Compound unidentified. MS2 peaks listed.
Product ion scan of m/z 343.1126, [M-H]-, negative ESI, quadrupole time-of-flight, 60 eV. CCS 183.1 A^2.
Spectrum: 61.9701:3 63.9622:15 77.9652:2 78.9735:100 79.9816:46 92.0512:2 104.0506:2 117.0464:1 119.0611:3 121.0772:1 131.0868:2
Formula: C18H20N2O3S
Smiles: Cc1cccc(C2CC2C(=O)Nc2ccc(CS(N)(=O)=O)cc2)c1
Name: 2-(3-methylphenyl)-N-[4-(sulfamoylmethyl)phenyl]cyclopropane-1-carboxamide
